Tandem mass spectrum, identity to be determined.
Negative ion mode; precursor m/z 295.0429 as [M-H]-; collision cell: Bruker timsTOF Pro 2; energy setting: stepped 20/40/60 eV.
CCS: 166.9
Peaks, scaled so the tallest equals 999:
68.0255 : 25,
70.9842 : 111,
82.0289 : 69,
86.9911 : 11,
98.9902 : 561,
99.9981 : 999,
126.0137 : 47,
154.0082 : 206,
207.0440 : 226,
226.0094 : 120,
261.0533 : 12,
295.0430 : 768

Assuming [M-H]-, subtracting the adduct gives 295.0429 + 1.0073 = 296.0502 Da for the neutral.
Formula: C12H13ClN4OS, +1.1 ppm, RDBE 8 (one of 62 candidates at 10 ppm).
Assign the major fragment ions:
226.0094 C10H9ClNOS-, loss of C2H3N3
154.0082 C5H4N3OS-, loss of C7H8ClN
126.0137 C4H4N3S-, loss of C8H8ClNO
99.9981 C2H2N3S-, loss of C10H10ClNO
98.9902 C4H3OS-, loss of C8H9ClN4
82.0289 C4H4NO-, loss of C8H8ClN3S
Fragment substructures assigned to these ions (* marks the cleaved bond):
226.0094 *SC(C)C(=O)NCc1ccc(Cl)cc1
154.0082 *C(=O)C(C)Sc1nnc[nH]1
126.0137 *C(C)Sc1nnc[nH]1
99.9981 *Sc1nnc[nH]1
What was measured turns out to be CC(Sc1nnc[nH]1)C(=O)NCc1ccc(Cl)cc1, i.e. C12H13ClN4OS.
